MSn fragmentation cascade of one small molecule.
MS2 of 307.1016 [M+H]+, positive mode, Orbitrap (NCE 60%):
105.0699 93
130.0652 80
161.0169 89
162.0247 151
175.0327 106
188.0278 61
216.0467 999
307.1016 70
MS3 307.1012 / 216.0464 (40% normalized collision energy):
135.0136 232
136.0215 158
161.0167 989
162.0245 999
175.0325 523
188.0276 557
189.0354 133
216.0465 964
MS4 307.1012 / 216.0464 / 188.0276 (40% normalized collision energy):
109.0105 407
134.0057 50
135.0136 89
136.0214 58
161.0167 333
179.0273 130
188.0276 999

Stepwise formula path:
C17H15N4S+, minus C7H7 gives C10H8N4S+, minus CH2N gives C9H6N3S+
1. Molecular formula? C17H14N4S
2. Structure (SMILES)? c1ccc(CCc2nc3nccc(-c4ccsc4)n3n2)cc1
3. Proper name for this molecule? EiM08-30574
